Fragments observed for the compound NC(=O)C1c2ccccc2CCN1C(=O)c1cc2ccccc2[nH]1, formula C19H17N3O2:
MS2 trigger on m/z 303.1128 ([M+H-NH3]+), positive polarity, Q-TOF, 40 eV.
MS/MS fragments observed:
132.081 / 1.00 [C9H10N+], 144.046 / 0.46 [C9H6NO+], 116.051 / 0.08 [C8H6N+], 89.039 / 0.05 [C7H5+], 117.059 / 0.02 [C8H7N+]
CCS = 174.8
